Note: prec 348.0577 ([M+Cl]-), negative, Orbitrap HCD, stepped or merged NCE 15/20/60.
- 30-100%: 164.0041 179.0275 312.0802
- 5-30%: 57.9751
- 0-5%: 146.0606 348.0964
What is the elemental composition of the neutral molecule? C16H15N3O2S. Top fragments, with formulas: 312.0802 C16H14N3O2S-. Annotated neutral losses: ClH (hydrogen chloride) to 312.0802. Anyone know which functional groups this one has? methoxy, urea, benzene ring, thiazole. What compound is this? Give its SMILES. COc1ccc2nc(NC(=O)Nc3cccc(C)c3)sc2c1.
